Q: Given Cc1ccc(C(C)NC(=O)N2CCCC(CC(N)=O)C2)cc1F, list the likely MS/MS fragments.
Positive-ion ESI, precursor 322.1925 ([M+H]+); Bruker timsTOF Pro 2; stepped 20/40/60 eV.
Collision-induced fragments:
80.051:3
81.071:6
83.050:4
84.082:5
91.055:9
108.082:5
109.065:4
115.055:16
117.071:11
124.076:6
126.092:100
137.077:41
143.119:17
152.071:3
169.098:69
186.124:44
Collision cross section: 176.7
